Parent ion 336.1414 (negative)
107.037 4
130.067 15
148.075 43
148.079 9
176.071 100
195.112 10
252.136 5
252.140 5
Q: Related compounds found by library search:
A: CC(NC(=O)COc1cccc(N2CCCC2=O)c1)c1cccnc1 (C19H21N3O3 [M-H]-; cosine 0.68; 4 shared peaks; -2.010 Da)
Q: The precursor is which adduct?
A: [M-H]-
Q: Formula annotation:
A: C18H21F2NO3
Q: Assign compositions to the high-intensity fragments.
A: 176.071 C10H10NO2-; 148.075 C9H10NO-; 130.067 C6H9FNO-
Q: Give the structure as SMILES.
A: O=C(O)C1Cc2ccccc2CN1C(=O)CC1CCCCC1(F)F
Q: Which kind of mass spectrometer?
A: Bruker timsTOF Pro 2
Q: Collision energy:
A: 40 eV
Q: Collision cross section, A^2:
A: 178.9
